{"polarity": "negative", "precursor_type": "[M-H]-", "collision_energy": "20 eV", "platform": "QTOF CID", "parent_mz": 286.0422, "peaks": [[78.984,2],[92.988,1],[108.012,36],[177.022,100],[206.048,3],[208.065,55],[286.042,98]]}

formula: C11H14ClN3O2S
smiles: CC(c1nc2cc(Cl)ccc2[nH]1)N(C)S(C)(=O)=O
